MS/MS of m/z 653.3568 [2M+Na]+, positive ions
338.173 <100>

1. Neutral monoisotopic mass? 315.1834
2. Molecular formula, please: C19H25NO3
3. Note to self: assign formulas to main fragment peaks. 338.173 C19H25NNaO3+
4. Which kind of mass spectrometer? Bruker timsTOF Pro 2
5. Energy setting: 60 eV
6. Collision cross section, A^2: 244.2
